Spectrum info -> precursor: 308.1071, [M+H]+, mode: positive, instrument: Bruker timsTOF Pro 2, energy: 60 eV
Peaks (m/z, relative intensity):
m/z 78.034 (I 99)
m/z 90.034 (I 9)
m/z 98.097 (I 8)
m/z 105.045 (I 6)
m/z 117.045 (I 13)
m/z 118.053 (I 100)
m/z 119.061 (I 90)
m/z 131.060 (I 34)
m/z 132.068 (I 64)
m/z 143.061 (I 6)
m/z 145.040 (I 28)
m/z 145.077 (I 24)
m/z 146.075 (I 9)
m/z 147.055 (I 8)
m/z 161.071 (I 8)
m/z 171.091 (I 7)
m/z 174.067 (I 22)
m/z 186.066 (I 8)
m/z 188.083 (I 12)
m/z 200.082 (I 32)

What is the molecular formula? C14H17N3O3S. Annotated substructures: amide; pyridine; imidazole. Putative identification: 4-{imidazo[1,2-a]pyridine-3-carbonyl}-2,2-dimethyl-1lambda6-thiomorpholine-1,1-dione. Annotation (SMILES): CC1(C)CN(C(=O)c2cnc3ccccn23)CCS1(=O)=O.
